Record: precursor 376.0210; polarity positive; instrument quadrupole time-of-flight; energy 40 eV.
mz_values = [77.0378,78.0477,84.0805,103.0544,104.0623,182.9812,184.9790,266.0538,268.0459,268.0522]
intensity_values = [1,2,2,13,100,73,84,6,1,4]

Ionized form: [M+H]+. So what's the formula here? C14H18BrNO4S. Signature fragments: 84.0805 = tetrahydropyridinium (piperidine type). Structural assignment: O=C(O)C1CCCN(S(=O)(=O)CCc2ccccc2Br)C1.
